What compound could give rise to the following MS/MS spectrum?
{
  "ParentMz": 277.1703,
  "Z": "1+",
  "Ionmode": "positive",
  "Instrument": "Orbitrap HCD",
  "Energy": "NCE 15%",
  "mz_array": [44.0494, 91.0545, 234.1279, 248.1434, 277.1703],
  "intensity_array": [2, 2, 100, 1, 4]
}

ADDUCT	[M+H]+
FORMULA	C19H20N2
CLASS	Organoheterocyclic compounds > Indoles and derivatives > N-alkylindoles
NAME	Mebhydrolin
SMILES	C1c2c(n(Cc3ccccc3)c3ccccc23)CCN1C
